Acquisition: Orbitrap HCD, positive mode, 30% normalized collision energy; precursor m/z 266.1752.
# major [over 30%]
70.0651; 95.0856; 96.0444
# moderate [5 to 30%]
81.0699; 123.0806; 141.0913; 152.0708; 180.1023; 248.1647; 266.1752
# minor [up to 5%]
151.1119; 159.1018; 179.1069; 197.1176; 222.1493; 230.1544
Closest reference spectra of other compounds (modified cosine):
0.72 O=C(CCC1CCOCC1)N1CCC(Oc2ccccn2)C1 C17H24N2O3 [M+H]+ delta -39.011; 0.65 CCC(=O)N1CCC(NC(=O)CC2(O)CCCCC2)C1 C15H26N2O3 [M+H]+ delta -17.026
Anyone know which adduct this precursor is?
[M+H-H2O]+
What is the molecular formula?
C15H25NO4
Peak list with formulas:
180.1023 C10H14NO2+, 123.0806 C8H11O+, 96.0444 C5H6NO+, 95.0856 C7H11+, 70.0651 C4H8N+
Identify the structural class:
Organic oxygen compounds > Organooxygen compounds > Carbonyl compounds
Predicted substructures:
amide, ketone, alcohol
Inferred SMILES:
C(=O)(C(C)C(=O)CCCCC(O)C(C)O)N1C=CCC1
